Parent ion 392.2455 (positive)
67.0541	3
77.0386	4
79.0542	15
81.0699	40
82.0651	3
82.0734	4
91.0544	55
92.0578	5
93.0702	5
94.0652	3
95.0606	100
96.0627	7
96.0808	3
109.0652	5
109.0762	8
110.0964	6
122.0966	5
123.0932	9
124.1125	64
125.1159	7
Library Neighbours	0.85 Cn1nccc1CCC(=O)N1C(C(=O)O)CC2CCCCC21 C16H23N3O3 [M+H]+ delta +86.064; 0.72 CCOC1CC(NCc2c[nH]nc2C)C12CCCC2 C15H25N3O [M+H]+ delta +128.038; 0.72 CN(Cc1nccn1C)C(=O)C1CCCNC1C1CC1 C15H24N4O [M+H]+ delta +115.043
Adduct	[M+H]+
Formula	C23H29N5O
Smiles	Cn1cc(CCCN2CC3CCCC3(c3nc(Cc4ccccc4)no3)C2)cn1
Instrument	Bruker timsTOF Pro 2
Collision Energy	60 eV
Ccs	191.1
